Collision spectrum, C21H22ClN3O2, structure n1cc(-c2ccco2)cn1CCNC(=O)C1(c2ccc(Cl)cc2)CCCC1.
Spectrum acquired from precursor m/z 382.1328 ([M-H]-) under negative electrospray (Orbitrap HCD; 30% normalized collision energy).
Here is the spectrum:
mass/charge|RA
133.040|100
177.047|71
179.062|13
